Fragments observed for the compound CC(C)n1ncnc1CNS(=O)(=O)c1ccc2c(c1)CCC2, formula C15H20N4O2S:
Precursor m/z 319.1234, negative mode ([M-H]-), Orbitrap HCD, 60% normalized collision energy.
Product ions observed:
41.014:9 63.962:5[O2S-] 67.030:5[C3H3N2-] 68.025:8[C2H2N3-] 83.061:100 132.082:9 181.033:4[C9H9O2S-] 196.044:40[C9H10NO2S-]
